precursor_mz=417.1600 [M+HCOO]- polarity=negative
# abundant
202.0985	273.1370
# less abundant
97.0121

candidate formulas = C19H24N4O2S (-0.5 ppm), C12H24N10S2 (-2.4 ppm), C12H21FN10OS (+3.6 ppm), C15H25F4N2O2P (+7.6 ppm), C14H30ClFN4S2 (+9.0 ppm); 82 CHNOPSFCl formulas within 10 ppm
formula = C19H24N4O2S
fragments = 273.1370 C14H17N4O2-; 202.0985 C11H12N3O-; 97.0121 C5H5S-
rdbe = 10
smiles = CCNC(=O)c1ccc(N2CCC(NC(=O)c3ccc(C)s3)CC2)nc1
instrument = Bruker timsTOF Pro 2
collision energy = 40 eV
ccs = 203.8
